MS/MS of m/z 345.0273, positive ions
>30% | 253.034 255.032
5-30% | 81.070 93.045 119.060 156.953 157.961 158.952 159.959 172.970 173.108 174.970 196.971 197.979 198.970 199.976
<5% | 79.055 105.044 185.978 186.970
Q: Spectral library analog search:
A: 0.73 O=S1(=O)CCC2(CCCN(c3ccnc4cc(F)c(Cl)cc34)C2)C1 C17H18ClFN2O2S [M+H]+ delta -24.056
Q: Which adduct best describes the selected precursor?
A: [M+H]+
Q: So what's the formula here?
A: C13H17BrN2O2S
Q: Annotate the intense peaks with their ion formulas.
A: 253.034 C11H14BrN2+; 196.971 C7H6BrN2+; 173.108 C11H13N2+; 157.961 C5H5BrN+; 93.045 C5H5N2+
Q: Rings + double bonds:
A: 6
Q: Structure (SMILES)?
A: O=S1(=O)CCC2(CCCN(c3cc(Br)ccn3)C2)C1
Q: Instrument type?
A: Bruker timsTOF Pro 2
Q: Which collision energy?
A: 60 eV
Q: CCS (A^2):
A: 166.5
